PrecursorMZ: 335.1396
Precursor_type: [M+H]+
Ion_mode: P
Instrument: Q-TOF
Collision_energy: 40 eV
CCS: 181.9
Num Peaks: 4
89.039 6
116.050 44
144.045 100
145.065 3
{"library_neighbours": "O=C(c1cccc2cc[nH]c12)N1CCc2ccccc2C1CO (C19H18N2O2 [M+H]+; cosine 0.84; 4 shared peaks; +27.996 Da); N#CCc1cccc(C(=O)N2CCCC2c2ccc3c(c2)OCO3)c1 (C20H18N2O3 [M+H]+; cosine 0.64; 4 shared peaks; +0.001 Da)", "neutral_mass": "334.1317", "formula": "C20H18N2O3", "fragments": "144.045 C9H6NO+, 116.050 C8H6N+, 89.039 C7H5+", "smiles": "c1cc(CC#N)cc(C(=O)N2CC(C(=O)O)C(c3ccccc3)C2)c1"}
